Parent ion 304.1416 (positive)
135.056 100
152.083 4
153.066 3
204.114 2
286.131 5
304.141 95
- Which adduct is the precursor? [M+H]+
- Computed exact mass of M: 303.1331
- Formulas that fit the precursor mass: C13H25Cl2F2N (+3.7 ppm), C14H17N5O3 (+3.9 ppm), C9H18ClN9O (+6.7 ppm); 29 CHNOPSFCl formulas within 10 ppm
- State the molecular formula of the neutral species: C14H17N5O3
- Precursor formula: C14H18N5O3+
- Major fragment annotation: 286.131 C14H16N5O2+, 152.083 C7H10N3O+, 135.056 C7H7N2O+
- Name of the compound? N-[(3S,4S)-4-(1H-pyrazol-4-yloxy)oxolan-3-yl]-4H,5H,6H-pyrrolo[1,2-b]pyrazole-2-carboxamide
- SMILES: c1(OC2COCC2NC(=O)c2cc3n(n2)CCC3)cn[nH]c1
- MS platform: Bruker timsTOF Pro 2
- CE: 20 eV
- Collision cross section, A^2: 166.8
